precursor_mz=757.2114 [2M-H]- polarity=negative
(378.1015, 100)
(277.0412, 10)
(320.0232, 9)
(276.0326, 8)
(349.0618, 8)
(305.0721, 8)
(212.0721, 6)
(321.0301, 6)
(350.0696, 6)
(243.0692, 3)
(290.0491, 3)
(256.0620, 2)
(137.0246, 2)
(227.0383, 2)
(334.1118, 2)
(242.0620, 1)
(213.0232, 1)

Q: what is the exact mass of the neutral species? 379.1090. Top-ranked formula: C18H21NO6S. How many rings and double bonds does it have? 9. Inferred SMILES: CCOc1cc(S(=O)(=O)Nc2cccc(C(=O)O)c2)c(OCC)cc1C. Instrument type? Bruker timsTOF Pro 2. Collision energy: 60 eV. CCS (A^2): 259.2.
